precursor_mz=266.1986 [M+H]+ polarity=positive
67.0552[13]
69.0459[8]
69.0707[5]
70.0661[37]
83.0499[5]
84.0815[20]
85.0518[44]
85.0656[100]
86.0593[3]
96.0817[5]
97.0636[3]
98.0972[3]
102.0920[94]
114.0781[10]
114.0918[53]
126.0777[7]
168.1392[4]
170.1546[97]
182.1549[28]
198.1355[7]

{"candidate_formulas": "C11H28N3O2P (-2.2 ppm), C13H23N5O (+4.0 ppm), C10H27N5OS (-8.7 ppm), C12H27NO5 (+9.1 ppm); 6 CHNOPSFCl formulas within 10 ppm", "formula": "C13H23N5O", "fragments": "170.1546 C10H20NO+, 102.0920 C5H12NO+, 85.0656 C5H9O+", "smiles": "Cn1nnc(CN(CC2CCCO2)C2CCCC2)n1", "instrument": "Bruker timsTOF Pro 2", "collision_energy": "40 eV", "ccs": "161.8"}
